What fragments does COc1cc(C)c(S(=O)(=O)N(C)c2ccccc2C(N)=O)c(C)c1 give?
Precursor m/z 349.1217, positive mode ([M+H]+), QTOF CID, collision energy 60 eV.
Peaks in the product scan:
104.050 [100] = C7H6N+, 105.058 [57] = C7H7N+, 91.055 [41] = C7H7+, 103.054 [35] = C8H7+, 77.039 [33] = C6H5+, 79.055 [28] = C6H7+, 135.081 [27] = C9H11O+, 105.070 [15] = C8H9+, 120.057 [10] = C8H8O+, 133.052 [9] = C8H7NO+, 116.050 [8] = C8H6N+, 132.045 [7] = C8H6NO+
Ion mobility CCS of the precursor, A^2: 170.8
